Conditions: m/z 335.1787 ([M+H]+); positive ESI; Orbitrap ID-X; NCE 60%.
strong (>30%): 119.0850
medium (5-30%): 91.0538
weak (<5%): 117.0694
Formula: C18H26N2O2S
Precursor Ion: C18H27N2O2S+
Diagnostic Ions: 91.0538 = benzyl/tropylium
Smiles: Cc1ccc(C)c(CN2CCOC(C(=O)N3CCSCC3)C2)c1
